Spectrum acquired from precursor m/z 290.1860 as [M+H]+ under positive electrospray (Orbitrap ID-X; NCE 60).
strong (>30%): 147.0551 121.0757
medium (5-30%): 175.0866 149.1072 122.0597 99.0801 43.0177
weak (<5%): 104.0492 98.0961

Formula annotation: C16H23N3O2
Inferred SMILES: CC1OCCC1(C)NC(=O)Nc1ccc(C2CCC2)cn1
